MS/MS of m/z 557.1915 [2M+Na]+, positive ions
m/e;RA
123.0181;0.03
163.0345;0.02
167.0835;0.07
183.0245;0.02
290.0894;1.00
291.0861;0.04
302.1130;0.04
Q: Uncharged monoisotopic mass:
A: 267.1008
Q: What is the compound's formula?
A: C15H13N3O2
Q: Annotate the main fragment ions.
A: 290.0894 C15H13N3NaO2+
Q: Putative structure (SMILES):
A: CN(C(=O)c1cc(-c2ccco2)[nH]n1)c1ccccc1
Q: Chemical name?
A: 5-(furan-2-yl)-N-methyl-N-phenyl-1H-pyrazole-3-carboxamide
Q: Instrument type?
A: Bruker timsTOF Pro 2
Q: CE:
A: 60 eV
Q: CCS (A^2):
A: 244.4
